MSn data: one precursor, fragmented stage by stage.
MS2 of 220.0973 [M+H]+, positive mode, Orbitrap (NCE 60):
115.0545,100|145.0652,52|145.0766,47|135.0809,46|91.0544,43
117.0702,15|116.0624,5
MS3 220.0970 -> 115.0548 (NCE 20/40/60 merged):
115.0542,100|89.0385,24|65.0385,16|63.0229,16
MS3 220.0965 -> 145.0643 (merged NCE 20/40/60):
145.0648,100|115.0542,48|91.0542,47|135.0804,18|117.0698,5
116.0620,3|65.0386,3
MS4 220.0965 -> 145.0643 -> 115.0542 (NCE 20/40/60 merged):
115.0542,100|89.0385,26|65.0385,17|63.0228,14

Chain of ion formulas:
C12H14NO3+ -(C3H7NO3)-> C9H7+
C12H14NO3+ -(C2H5NO2)-> C10H9O+ -(CH2O)-> C9H7+
Formula	C12H13NO3
Smiles	O=C(O)CNC(=O)c1ccc2c(c1)CCC2
